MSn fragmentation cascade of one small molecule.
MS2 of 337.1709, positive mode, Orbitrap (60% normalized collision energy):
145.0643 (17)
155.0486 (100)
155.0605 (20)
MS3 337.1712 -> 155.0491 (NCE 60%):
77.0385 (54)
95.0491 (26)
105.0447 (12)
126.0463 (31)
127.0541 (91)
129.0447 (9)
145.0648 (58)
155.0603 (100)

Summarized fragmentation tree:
C21H22FN2O+ -(C10H15FN2)-> C11H7O+
Question: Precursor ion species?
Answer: [M+H]+
Question: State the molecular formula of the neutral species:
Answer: C21H21FN2O
Question: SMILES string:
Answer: CN(C)C(CNC(=O)c1ccc2ccccc2c1)c1ccc(F)cc1
